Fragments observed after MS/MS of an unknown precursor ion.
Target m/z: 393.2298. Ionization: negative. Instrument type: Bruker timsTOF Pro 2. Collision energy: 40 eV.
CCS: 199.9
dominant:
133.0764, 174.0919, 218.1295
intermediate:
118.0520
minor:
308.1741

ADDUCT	[M-H]-
PRECURSOR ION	C23H29N4O2-
FRAGMENTS	308.1741 C19H22N3O-; 218.1295 C12H16N3O-; 174.0919 C11H12NO-; 133.0764 C8H9N2-; 118.0520 C7H6N2-
FORMULA	C23H30N4O2
GROUPS	amide, benzene ring, pyrazole
SMILES	CC(C)NC(=O)c1cnn2c1CC(CNC(=O)c1ccc3c(c1)CCCC3)CC2
